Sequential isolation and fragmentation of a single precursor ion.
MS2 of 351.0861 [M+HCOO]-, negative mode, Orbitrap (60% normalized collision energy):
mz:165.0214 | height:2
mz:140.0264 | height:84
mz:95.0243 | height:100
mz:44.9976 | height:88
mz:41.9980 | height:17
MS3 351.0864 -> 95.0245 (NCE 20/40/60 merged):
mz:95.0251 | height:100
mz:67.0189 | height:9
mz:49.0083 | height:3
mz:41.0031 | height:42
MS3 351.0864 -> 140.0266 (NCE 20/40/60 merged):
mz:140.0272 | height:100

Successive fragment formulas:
C15H16ClN4O4- -(C11H13ClN2O3)-> C4H3N2O-
C15H16ClN4O4- -(C8H9N3O4)-> C7H7ClN-
- Suggest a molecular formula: C14H15ClN4O2
- Molecular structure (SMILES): Cc1c(Cl)cccc1NC(=O)NCCn1ncccc1=O
